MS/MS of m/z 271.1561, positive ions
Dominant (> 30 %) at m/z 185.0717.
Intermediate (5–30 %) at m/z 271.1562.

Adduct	[M+H]+
Formula	C15H18N4O
Fragments	185.0717 C11H9N2O+
Name	(3R)-1-[1-(2-methylphenyl)-1H-pyrazole-4-carbonyl]pyrrolidin-3-amine
Smiles	c1nn(-c2ccccc2C)cc1C(=O)N1CCC(N)C1
Instrument	Bruker timsTOF Pro 2
Collision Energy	20 eV
Ccs	167.9
